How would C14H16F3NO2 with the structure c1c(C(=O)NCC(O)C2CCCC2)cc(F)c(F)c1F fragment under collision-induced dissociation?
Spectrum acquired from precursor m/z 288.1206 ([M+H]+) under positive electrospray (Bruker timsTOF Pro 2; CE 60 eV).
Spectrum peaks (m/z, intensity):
+++, 30-100%: 81.014	131.011 [C6H2F3+]	159.005 [C7H2F3O+]. ++, 5-30%: 67.055 [C5H7+]. +, 0-5%: 77.039 [C6H5+]	95.085 [C7H11+]	160.021.
